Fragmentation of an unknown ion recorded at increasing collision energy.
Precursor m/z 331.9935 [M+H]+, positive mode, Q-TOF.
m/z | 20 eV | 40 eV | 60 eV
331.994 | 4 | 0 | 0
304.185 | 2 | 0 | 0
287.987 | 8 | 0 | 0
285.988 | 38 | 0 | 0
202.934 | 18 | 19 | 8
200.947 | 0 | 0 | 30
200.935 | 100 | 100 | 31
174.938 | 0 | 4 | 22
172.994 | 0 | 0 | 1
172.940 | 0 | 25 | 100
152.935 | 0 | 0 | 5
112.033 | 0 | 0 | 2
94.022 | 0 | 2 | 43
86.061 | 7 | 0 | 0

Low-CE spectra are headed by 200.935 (C7H3BrFO+); high-CE spectra are headed by 172.940 (C6H3BrF+).
Q: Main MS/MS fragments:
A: 285.988 C11H10BrFNO2+, 200.935 C7H3BrFO+, 172.940 C6H3BrF+, 94.022 C6H3F+
Q: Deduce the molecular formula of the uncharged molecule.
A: C12H11BrFNO4
Q: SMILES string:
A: C(=O)(c1cc(F)ccc1Br)N1CCOCC1C(=O)O
